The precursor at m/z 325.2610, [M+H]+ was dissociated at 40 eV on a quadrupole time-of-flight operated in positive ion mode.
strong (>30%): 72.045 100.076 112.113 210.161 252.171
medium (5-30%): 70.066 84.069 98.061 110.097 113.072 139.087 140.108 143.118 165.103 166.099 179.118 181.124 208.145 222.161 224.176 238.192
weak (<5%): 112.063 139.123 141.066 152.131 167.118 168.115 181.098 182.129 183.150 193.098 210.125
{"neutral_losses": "C4H11N (diethylamine) to 252.171", "formula": "C17H32N4O2", "rdbe": "4", "groups": "lactam, tertiary amine, urea, piperazine", "smiles": "CCN(CC)C(=O)N1CCN(C2CCCN(C(C)C)C2=O)CC1"}
